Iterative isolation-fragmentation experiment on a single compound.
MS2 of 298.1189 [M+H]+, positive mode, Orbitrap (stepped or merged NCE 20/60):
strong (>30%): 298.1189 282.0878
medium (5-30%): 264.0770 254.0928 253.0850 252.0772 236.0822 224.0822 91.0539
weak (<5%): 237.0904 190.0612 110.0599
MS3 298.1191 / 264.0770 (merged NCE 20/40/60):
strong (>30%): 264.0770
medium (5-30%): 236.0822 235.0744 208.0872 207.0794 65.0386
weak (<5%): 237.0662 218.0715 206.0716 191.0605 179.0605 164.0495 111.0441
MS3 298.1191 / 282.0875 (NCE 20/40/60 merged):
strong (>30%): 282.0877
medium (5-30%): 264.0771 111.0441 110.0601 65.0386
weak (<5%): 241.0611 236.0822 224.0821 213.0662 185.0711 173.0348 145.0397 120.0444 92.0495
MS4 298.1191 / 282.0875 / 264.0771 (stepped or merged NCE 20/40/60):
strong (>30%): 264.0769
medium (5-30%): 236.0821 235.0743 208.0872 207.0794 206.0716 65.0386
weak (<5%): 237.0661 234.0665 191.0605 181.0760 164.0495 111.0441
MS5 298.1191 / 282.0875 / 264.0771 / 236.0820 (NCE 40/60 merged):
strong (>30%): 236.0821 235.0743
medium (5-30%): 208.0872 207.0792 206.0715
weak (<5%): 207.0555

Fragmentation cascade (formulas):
C16H16N3O3+, minus CH6O gives C15H10N3O2+
C16H16N3O3+, minus CH4 gives C15H12N3O3+, minus H2O gives C15H10N3O2+, minus CO gives C14H10N3O+
1. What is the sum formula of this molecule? C16H15N3O3
2. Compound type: Organoheterocyclic compounds > Diazanaphthalenes > Benzodiazines
3. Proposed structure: COc1cc2ncnc(Nc3cccc(O)c3)c2cc1OC
4. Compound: whi-p180
